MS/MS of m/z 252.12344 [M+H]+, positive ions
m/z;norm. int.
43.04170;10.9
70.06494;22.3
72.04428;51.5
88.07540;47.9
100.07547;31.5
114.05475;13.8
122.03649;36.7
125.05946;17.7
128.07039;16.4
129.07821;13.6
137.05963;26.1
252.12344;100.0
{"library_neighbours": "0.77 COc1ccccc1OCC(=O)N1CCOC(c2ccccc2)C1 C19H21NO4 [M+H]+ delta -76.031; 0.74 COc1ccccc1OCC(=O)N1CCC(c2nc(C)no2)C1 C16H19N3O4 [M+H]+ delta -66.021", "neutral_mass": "251.1158", "formula": "C13H17NO4", "precursor_ion": "C13H18NO4+", "rdbe": "6", "smiles": "COc1ccccc1OCC(=O)N1CC(C)(O)C1", "instrument": "Orbitrap ID-X", "collision_energy": "merged NCE 20/30/60"}
